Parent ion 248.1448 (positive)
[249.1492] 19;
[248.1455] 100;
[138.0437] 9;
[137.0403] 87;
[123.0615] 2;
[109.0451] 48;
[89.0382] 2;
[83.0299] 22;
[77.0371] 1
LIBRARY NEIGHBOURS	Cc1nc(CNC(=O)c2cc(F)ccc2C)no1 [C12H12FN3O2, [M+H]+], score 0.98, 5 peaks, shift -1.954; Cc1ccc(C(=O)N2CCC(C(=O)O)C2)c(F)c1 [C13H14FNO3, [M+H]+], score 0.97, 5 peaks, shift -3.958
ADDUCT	[M+H-NH3]+
NEUTRAL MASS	264.1638
FORMULA	C15H21FN2O
FRAGMENTS	137.0403 C8H6FO+, 109.0451 C7H6F+
RDBE	6
GROUPS	amide, primary amine, benzene ring, piperidine, aryl fluoride
SMILES	CC1CCCN(C(=O)c2cc(C)ccc2F)C1CN
INSTRUMENT	Bruker timsTOF Pro 2
COLLISION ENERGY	20/40/60 eV combined
CCS	152.5
